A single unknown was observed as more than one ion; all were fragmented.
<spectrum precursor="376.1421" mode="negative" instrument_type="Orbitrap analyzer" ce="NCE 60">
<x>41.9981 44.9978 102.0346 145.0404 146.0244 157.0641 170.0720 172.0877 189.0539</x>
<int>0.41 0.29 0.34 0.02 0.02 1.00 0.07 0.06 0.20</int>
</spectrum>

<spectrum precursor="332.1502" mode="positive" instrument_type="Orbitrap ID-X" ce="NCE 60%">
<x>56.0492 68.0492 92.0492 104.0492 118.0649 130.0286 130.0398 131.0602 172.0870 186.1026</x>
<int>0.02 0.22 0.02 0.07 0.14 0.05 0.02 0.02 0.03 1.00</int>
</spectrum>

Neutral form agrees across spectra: 331.1439 from 376.1421 as [M+HCOO]-, 331.1429 from 332.1502 as [M+H]+.
1. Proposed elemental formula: C19H17N5O
2. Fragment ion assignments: from the [M+HCOO]- precursor, 172.0877 C10H10N3-, 170.0720 C10H8N3-, 157.0641 C9H7N3-, 102.0346 C7H4N-, 41.9981 CNO-
3. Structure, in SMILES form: Cn1c(CCNC(=O)c2cccc(C#N)c2)nnc1-c1ccccc1
